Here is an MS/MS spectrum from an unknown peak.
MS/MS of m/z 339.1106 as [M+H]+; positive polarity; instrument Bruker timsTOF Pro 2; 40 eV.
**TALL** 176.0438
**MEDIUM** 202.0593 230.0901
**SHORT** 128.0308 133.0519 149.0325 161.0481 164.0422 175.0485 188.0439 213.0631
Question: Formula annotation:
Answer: C12H17F3N4O2S
Question: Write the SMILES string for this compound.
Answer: CCS(=O)(=O)NC1CCN(c2ccc(C(F)(F)F)nn2)CC1
